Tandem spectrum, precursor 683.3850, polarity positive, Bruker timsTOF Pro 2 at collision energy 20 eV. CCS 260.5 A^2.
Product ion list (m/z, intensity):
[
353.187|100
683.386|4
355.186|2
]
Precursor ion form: [2M+Na]+. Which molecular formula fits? C16H30N2O3S. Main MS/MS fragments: 353.187 C16H30N2NaO3S+.
